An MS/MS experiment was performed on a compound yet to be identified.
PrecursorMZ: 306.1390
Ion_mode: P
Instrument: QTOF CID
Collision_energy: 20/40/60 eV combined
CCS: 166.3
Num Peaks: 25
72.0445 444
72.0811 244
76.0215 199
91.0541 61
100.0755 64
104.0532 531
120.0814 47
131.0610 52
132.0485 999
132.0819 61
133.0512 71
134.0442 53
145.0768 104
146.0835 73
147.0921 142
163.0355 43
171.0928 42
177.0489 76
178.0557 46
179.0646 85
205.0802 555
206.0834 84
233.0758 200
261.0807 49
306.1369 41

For [M+H]+ the neutral molecule weighs 306.1390 - 1.0073 = 305.1317.
Candidates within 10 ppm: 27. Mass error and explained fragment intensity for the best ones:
C11H20FN5O2S -1.5 ppm, 77%
C14H19N5OS +2.3 ppm, 96%
C12H24N3O2PS -3.1 ppm, 76%
C11H17F2N5O3 +5.8 ppm, 75%
Of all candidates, C14H19N5OS explains the product ions best (+2.3 ppm, RDBE 8).
Top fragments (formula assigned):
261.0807 C12H13N4OS+, loss of dimethylamine or ethylamine (C2H7N)
132.0485 C5H10NOS+, loss of C9H10N4
104.0532 C4H10NS+, loss of C10H10N4O
100.0755 C5H10NO+, loss of C9H10N4S
91.0541 C7H7+, loss of C7H13N5OS
72.0811 C4H10N+, loss of C10H10N4OS
72.0445 C3H6NO+, loss of C11H14N4S
Interpreted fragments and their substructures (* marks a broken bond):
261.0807 *C(=O)C(C)Sc1nnnn1-c1c(C)cccc1C
132.0485 *SC(C)C(=O)N(C)C
100.0755 *C(C)C(=O)N(C)C
72.0445 *C(=O)N(C)C
Verdict: 2-{[1-(2,6-dimethylphenyl)-1H-1,2,3,4-tetrazol-5-yl]sulfanyl}-N,N-dimethylpropanamide, formula C14H19N5OS, SMILES Cc1cccc(C)c1-n1nnnc1SC(C)C(=O)N(C)C.
Closely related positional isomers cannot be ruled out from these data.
